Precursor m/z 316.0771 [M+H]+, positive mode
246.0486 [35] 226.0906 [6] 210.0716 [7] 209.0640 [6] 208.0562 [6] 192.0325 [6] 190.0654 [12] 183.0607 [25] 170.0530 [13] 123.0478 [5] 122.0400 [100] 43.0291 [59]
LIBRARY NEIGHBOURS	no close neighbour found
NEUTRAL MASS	315.0687
CANDIDATE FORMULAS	C12H12ClF2N5O (-0.1 ppm), C15H11ClFN5 (+3.6 ppm), C8H19ClN5O2PS (+4.0 ppm); 31 CHNOPSFCl formulas within 5 ppm
FORMULA	C15H11ClFN5
PRECURSOR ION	C15H12ClFN5+
CLASS	Aminotriazines
SMILES	Cc1cc(-c2nnc(N)nc2-c2ccc(F)cc2)cc(Cl)n1
INSTRUMENT	Orbitrap ID-X
COLLISION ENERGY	NCE 60%
